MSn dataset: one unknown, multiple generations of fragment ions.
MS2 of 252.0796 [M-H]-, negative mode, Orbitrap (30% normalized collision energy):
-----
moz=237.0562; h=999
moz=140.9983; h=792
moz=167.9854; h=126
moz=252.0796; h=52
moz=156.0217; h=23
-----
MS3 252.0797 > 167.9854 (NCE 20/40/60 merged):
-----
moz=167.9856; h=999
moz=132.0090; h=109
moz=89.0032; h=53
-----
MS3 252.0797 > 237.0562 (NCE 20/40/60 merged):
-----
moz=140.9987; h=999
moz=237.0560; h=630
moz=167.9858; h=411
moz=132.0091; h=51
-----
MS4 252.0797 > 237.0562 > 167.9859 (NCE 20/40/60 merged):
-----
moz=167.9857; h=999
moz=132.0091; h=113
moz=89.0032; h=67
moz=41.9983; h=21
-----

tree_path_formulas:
C13H15ClNO2- -(C6H12)-> C7H3ClNO2-
C13H15ClNO2- -(CH3)-> C12H12ClNO2- -(C5H9)-> C7H3ClNO2-
FORMULA: C13H16ClNO2
SMILES: Clc1cc(NC(=O)C2CC2(C)C)ccc1OC
